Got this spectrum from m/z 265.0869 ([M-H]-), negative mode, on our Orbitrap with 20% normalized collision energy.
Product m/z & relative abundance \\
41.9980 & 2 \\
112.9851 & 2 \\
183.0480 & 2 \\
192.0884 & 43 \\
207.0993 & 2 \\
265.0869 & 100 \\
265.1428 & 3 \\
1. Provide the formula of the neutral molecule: C10H14N6OS
2. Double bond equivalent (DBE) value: 7
3. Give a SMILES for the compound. Cc1nnc(NC(=O)N(C)Cc2cnn(C)c2)s1
